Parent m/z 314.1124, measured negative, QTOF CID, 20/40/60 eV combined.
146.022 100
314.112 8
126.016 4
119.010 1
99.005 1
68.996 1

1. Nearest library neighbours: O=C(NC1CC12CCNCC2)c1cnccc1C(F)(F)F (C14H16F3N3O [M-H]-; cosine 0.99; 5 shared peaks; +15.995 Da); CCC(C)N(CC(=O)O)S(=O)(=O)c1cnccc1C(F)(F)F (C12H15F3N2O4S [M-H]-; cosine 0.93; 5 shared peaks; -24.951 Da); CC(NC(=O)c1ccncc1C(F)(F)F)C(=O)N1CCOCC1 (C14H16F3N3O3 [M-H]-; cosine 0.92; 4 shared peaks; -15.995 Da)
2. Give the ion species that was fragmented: [M-H]-
3. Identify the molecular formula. C14H16F3N3O2
4. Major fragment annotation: 146.022 C6H3F3N-; 126.016 C6H2F2N-
5. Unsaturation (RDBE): 7
6. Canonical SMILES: O=C(NCCC(=O)N1CCCC1)c1cnccc1C(F)(F)F
